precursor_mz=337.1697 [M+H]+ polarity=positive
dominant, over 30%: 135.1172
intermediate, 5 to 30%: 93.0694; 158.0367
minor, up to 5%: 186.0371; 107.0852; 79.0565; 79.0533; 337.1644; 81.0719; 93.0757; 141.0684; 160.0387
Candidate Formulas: C16H24N4O2S (+1.3 ppm), C15H28O6S (+5.2 ppm), C15H26ClF5 (-5.6 ppm); 42 CHNOPSFCl formulas within 10 ppm
Formula: C16H24N4O2S
Fragments: 158.0367 C5H8N3OS+, 135.1172 C10H15+, 107.0852 C8H11+, 93.0694 C7H9+
Smiles: CC(Sc1n[nH]c(=O)n1C)C(=O)NC12CC3CC(CC(C3)C1)C2
Instrument: Bruker timsTOF Pro 2
Collision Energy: 40 eV
Ccs: 185.6
